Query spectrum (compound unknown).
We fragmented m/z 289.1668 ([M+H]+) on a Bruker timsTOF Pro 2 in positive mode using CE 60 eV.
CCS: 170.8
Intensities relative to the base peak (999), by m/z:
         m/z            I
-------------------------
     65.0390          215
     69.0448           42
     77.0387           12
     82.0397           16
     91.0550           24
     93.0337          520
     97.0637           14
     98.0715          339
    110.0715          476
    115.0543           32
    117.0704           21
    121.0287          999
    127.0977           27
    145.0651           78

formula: C15H20N4O2
smiles: CC(C)Oc1ccccc1C(=O)NCCc1nncn1C
